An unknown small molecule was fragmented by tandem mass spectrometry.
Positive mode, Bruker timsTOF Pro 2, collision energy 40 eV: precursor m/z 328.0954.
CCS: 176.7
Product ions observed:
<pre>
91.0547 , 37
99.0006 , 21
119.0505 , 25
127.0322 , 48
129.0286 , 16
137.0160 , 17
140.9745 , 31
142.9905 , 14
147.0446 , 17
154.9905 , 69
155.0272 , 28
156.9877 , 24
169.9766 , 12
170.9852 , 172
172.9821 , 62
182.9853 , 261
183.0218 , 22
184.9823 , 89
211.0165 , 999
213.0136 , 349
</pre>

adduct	[M+H]+
precursor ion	C15H19ClNO5+
formula	C15H18ClNO5
smiles	c1(Cl)cc(C(=O)NC(C)(C)C(=O)OC)cc2c1OCCCO2
